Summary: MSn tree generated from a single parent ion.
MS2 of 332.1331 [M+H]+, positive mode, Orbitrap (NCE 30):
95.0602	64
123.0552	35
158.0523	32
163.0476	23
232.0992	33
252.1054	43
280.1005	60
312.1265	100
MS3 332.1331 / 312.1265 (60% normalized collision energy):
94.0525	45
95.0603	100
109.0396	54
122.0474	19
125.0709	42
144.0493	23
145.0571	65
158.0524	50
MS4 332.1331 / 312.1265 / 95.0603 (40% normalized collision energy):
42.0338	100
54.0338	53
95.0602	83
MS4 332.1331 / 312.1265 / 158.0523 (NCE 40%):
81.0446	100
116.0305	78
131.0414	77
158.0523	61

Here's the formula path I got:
C13H17F3N5O2+, minus FH gives C13H16F2N5O2+, minus C8H9F2N3O2 gives C5H7N2+
C13H17F3N5O2+, minus FH gives C13H16F2N5O2+, minus C7H10N2O2 gives C6H6F2N3+
1. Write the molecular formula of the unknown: C13H16F3N5O2
2. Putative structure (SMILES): c1(C(F)(F)F)cc(CNC(=O)C(OC)c2cnn(C)c2)n(C)n1
